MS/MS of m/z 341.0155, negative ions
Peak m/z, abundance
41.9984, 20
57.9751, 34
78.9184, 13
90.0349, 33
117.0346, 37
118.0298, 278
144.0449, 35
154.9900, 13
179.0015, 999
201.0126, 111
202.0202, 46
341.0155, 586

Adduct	[M-H]-
Formula	C17H11ClN2O2S
Precursor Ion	C17H10ClN2O2S-
Groups	amide; benzene ring; thiazole; aryl chloride
Name	2-chloro-N-(4H-chromeno[4,3-d]thiazol-2-yl)benzamide
Smiles	O=C(Nc1nc2c(s1)COc1ccccc1-2)c1ccccc1Cl
Instrument	Orbitrap ID-X, MSn scans merged into one pseudo-MS2
Collision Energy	merged NCE 20/40/45/60
